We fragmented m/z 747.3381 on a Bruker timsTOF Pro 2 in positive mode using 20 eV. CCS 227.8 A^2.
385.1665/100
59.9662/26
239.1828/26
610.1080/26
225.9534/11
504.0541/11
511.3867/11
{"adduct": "[2M+Na]+", "formula": "C21H22N4O2", "precursor_ion": "C42H44N8NaO4+", "rdbe": "13"}
